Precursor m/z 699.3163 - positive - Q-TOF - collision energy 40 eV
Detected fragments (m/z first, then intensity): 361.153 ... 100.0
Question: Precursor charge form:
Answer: [2M+Na]+
Question: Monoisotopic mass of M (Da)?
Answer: 338.1630
Question: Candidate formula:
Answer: C20H22N2O3
